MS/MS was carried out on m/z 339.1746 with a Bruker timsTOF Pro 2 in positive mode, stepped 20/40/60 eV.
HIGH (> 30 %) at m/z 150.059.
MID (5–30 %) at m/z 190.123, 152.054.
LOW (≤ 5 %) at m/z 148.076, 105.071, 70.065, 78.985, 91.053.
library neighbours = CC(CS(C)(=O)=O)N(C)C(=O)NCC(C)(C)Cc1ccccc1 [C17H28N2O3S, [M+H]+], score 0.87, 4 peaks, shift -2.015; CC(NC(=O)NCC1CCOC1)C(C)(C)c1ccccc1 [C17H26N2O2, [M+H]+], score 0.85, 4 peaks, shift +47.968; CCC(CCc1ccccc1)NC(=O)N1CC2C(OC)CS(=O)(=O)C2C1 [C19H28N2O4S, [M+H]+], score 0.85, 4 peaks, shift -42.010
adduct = [M+NH4]+
formula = C17H23NO3S
name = N-cyclopropyl-N-(2-methanesulfonylethyl)-7-methyl-2,3-dihydro-1H-indene-4-carboxamide
smiles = C1CC1N(CCS(C)(=O)=O)C(=O)c1ccc(C)c2c1CCC2
